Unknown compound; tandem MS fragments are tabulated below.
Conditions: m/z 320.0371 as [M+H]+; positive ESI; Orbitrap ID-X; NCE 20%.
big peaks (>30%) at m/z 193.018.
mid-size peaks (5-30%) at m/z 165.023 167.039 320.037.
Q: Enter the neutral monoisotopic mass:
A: 319.0295
Q: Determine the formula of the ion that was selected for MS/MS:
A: C13H11ClN5OS+
Q: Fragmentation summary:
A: 193.018 C7H5N4OS+; 167.039 C6H7N4S+; 165.023 C6H5N4S+
Q: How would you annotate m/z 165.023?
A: C6H5N4S+
Q: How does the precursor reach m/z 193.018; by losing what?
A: C6H6ClN
Q: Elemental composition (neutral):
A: C13H10ClN5OS
Q: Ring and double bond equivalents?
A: 11
Q: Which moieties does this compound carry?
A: amide, thioether, benzene ring, imidazole, pyrimidine, aryl chloride
Q: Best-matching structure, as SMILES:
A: O=C(CSc1ncnc2nc[nH]c12)Nc1ccccc1Cl
